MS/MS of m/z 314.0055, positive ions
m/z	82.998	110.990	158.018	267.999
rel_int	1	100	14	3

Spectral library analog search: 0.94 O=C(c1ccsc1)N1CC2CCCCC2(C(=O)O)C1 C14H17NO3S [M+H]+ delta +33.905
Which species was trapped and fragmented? [M+H]+
Elemental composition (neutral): C13H9ClFNO3S
What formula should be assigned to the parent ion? C13H10ClFNO3S+
SMILES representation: Clc1ccc(C(NC(=O)c2cccs2)C(=O)O)cc1F
Compound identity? 2-(4-chloro-3-fluorophenyl)-2-[(thiophen-2-yl)formamido]acetic acid
MS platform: Bruker timsTOF Pro 2
CE: 20 eV
CCS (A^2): 232.7
